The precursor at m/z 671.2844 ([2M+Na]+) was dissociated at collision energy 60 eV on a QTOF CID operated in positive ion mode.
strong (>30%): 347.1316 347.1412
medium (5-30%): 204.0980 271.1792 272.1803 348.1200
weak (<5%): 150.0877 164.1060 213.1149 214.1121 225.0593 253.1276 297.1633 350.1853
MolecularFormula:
C19H20N2O3
What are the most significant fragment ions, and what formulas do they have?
164.1060 C10H14NO+
Structural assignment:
n1c(C2CCN(C(=O)c3cc(C)oc3C)CC2)oc2ccccc12
